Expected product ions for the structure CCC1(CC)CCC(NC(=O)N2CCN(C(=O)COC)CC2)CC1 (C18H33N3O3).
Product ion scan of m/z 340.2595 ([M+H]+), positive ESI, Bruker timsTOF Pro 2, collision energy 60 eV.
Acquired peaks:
68.050  0.084, 69.069  0.044, 70.029  0.033, 70.065  0.557, 80.049  0.073, 82.065  0.089, 83.060  0.082, 83.086  0.129, 84.068  0.261, 85.076  0.234, 87.092  0.518, 97.076  0.048, 99.092  1.000, 113.071  0.089, 116.071  0.424, 125.071  0.586, 127.087  0.048, 141.103  0.045, 142.086  0.097, 159.114  0.143
